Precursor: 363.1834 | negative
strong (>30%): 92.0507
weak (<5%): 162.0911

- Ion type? [M-H]-
- Proposed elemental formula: C21H24N4O2
- Formula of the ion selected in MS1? C21H23N4O2-
- Which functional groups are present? amide; secondary amine; benzene ring
- What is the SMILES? N(Cc1nc(-c2ccc(CC)cc2)no1)C(C)(C)C(=O)Nc1ccccc1
- Instrument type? Bruker timsTOF Pro 2
- Which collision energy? 40 eV
- CCS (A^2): 204.2
